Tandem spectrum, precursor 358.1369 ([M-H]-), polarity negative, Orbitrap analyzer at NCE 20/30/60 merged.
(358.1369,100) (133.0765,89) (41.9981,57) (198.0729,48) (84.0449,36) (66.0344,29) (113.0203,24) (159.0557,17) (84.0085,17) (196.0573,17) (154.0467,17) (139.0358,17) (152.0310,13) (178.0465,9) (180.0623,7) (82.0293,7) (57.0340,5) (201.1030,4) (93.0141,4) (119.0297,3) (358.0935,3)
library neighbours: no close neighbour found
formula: C19H19F2N3O2
smiles: O=C(Nc1ccc2c(n1)CCC2)N1CC(O)CC1c1ccc(F)c(F)c1
